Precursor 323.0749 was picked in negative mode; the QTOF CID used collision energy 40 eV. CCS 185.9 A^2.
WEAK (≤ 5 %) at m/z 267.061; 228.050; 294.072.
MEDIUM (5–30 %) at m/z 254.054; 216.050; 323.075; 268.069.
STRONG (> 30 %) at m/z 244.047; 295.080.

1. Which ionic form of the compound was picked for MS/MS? [M-H]-
2. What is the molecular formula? C17H10F2N4O
3. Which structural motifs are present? benzene ring; imidazole; aryl fluoride
4. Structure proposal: Fc1cc2nc(-c3ccc(Oc4cnccn4)cc3)[nH]c2cc1F
